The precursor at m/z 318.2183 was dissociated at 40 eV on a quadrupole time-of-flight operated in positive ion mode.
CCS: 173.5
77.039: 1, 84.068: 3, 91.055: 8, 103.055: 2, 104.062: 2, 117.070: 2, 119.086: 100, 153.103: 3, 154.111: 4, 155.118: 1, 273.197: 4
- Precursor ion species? [M+H]+
- Monoisotopic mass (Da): 317.2103
- MolecularFormula: C18H27N3O2
- Which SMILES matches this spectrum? Cc1ccc(C)c(CN2CCN(C3(C(N)=O)CCOC3)CC2)c1
